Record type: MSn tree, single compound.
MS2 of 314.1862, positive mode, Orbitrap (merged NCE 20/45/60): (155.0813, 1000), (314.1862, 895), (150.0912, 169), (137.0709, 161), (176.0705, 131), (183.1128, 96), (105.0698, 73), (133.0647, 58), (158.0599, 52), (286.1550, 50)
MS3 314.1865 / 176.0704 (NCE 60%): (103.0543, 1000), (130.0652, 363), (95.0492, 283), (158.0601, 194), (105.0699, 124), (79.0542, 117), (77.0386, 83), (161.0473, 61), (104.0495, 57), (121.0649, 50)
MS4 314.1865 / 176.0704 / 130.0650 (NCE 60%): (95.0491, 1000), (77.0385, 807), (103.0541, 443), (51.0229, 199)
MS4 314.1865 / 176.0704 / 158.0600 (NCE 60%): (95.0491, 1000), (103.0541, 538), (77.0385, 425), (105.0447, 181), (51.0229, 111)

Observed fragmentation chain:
C18H24N3O2+, minus C8H14N2 gives C10H10NO2+, minus CH2O2 gives C9H8N+
C18H24N3O2+, minus C8H14N2 gives C10H10NO2+, minus H2O gives C10H8NO+
ADDUCT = [M+H]+
FORMULA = C18H23N3O2
SMILES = CCn1nc(C(C)C)cc1C(=O)N1CCc2ccc(O)cc2C1
